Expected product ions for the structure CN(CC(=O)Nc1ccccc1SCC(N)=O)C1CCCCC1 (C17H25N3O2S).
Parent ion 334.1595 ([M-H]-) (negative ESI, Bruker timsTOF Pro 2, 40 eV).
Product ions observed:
mz        Height    Annotation
-----------------------------
150.002   100.0     C7H4NOS-
124.023   90.6      C6H6NS-
123.015   13.6      C6H5NS-
291.152   12.7      C16H23N2OS-
164.018   7.7       C8H6NOS-
163.034   5.3       C8H7N2S-
277.140   5.0       C15H21N2OS-
107.062   3.3       C6H7N2-
136.022   2.1       C7H6NS-
Ion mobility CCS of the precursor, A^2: 182.4
